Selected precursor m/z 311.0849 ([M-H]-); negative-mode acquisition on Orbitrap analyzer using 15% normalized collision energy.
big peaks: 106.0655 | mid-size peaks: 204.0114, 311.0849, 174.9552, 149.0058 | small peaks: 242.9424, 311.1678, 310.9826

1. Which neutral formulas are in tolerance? C14H20ClF3S (-1.5 ppm), C9H15ClF2N6O2 (+2.8 ppm), C17H16N2O2S (-3.4 ppm), C9H18ClFN6OS (-4.4 ppm); 29 CHNOPSFCl formulas within 5 ppm
2. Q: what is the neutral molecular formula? C17H16N2O2S
3. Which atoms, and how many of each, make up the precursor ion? C17H15N2O2S-
4. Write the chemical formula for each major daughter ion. 204.0114 C10H6NO2S-; 149.0058 C8H5OS-; 106.0655 C7H8N-
5. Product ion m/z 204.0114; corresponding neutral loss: C7H9N
6. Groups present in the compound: urea, benzene ring, furan, thiophene
7. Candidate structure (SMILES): Cc1ccccc1NC(=O)NCc1cc(-c2ccoc2)cs1
